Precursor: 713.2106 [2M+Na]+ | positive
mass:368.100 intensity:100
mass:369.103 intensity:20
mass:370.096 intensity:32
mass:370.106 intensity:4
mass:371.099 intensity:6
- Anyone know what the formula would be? C15H16ClN7O
- MS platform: Bruker timsTOF Pro 2
- Energy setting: 60 eV
- Collision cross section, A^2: 270.4
